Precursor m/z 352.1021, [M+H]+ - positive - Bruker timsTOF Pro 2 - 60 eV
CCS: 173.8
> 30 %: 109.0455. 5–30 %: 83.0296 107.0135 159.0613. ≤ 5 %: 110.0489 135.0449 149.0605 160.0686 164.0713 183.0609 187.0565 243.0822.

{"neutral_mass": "351.0941", "candidate_formulas": "C17H18FNO4S (+2.2 ppm), C12H21N3O5S2 (+7.3 ppm), C13H20ClFN3O3P (+9.5 ppm); 95 CHNOPSFCl formulas within 10 ppm", "formula": "C17H18FNO4S", "fragments": "109.0455 C7H6F+", "rdbe": "9", "groups": "sulfonamide, benzene ring, aryl fluoride", "smiles": "C1COc2cc(S(=O)(=O)N(CC)Cc3cccc(F)c3)ccc2O1"}
